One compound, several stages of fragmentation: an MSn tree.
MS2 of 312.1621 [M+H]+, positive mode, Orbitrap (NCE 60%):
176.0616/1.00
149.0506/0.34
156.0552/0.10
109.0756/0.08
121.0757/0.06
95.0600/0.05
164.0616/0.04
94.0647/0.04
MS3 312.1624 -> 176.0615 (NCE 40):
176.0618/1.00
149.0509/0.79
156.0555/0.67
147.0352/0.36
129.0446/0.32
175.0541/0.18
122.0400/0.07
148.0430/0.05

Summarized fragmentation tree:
C17H19FN5+ -(C8H12N2)-> C9H7FN3+
{"formula": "C17H18FN5", "smiles": "Cc1[nH]ncc1C1CCN(c2ncnc3c(F)cccc23)CC1"}
